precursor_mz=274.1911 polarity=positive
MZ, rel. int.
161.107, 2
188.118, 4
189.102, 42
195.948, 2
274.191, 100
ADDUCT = [M+H]+
CANDIDATE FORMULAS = C16H23N3O (-1.1 ppm), C11H23F4N3 (+3.7 ppm), C9H20FN9 (+4.6 ppm)
FORMULA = C16H23N3O
GROUPS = amide, pyridine, piperidine
SMILES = O=C(NC1CCCC1)C1CCCN(c2ccccn2)C1
INSTRUMENT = Orbitrap ID-X
COLLISION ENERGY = NCE 20
